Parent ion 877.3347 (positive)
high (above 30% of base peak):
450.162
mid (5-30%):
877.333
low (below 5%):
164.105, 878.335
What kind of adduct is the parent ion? [2M+Na]+
Mass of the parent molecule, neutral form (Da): 427.1719
Determine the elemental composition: C20H24F3N3O4
Give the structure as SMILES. O=C1C(NC(=O)N2CCCC2C2CCCO2)CCN1c1cccc(OC(F)(F)F)c1
MS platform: Bruker timsTOF Pro 2
Collision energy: 20/40/60 eV combined
CCS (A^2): 279.5
